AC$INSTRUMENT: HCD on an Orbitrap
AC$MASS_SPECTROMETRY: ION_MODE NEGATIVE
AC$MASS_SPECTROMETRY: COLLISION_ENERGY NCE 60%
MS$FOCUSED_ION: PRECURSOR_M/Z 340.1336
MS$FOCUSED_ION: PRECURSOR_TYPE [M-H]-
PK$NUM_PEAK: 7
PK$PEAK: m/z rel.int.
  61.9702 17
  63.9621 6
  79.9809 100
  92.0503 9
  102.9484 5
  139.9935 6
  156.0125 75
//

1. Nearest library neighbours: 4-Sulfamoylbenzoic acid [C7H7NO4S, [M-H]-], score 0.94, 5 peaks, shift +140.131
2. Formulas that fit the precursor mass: C15H23N3O4S (-0.1 ppm), C9H24N7O3PS (+2.9 ppm), C15H21ClFN5O (-2.9 ppm); 28 CHNOPSFCl formulas within 5 ppm
3. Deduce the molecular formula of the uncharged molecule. C15H23N3O4S
4. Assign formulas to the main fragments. 156.0125 C6H6NO2S-, 79.9809 H2NO2S-, 61.9702 NOS-
5. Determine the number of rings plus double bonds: 6
6. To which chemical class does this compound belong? Benzene and substituted derivatives / Benzenesulfonamides
7. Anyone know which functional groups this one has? amide, methoxy, tertiary amine, sulfonamide, benzene ring, pyrrolidine
8. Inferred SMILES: CCN1CCCC1CNC(=O)c1cc(S(N)(=O)=O)ccc1OC
9. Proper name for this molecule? Levosulpiride
